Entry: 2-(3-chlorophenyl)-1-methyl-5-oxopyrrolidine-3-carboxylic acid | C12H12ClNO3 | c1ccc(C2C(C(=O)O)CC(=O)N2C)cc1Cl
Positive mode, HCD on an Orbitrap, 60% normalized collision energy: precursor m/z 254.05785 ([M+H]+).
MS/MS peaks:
strong (>30%): 58.02857 [C2H4NO+] 116.06189 [C9H8+] 149.01522 [C9H6Cl+]
medium (5-30%): 115.05410 [C9H7+] 142.04133 151.03089 [C9H8Cl+] 154.04178 [C8H9ClN+] 177.01025 [C10H6ClO+]
